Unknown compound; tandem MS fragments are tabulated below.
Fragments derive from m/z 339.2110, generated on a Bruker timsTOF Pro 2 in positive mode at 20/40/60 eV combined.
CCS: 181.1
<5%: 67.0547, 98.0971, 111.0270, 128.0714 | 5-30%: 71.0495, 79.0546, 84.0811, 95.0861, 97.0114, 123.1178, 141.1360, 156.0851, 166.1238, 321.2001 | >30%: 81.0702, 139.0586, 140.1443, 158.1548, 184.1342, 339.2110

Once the [M+H]+ adduct is accounted for, M = 339.2110 - 1.0073 = 338.2037 Da.
With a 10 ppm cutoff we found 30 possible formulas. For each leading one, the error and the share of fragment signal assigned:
C18H30N2O2S +2.7 ppm, 92%
C10H26N8O5 +3.3 ppm, 81%
C11H27FN8OS +7.3 ppm, 82%
C15H26N6O3 -8.6 ppm, 80%
C18H27FN2O3 +9.3 ppm, 74%
Assigning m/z 128.0714 as C6H10NO2+ works for C18H30N2O2S; the same peak has no subformula in C11H27FN8OS.
Formula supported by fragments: C18H30N2O2S, +2.7 ppm, RDBE 5.
Here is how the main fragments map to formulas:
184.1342 C10H18NO2+, loss of C8H13NS
158.1548 C9H20NO+, loss of C9H11NOS
156.0851 C8H14NS+, loss of C10H17NO2
140.1443 C9H18N+, loss of C9H13NO2S
139.0586 C8H11S+, loss of C10H20N2O2
123.1178 C9H15+, loss of C9H16N2O2S
81.0702 C6H9+, loss of C12H22N2O2S
Fragment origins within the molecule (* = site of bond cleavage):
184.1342 *C(=O)N1CCCC1(CO)CC(C)C
158.1548 *N1CCCC1(CO)CC(C)C
156.0851 *NCC(C)(C)c1cccs1
140.1443 *CC1(CC(C)C)CCCN1*
Confirmed: CC(C)CC1(CO)CCCN1C(=O)NCC(C)(C)c1cccs1 (C18H30N2O2S).
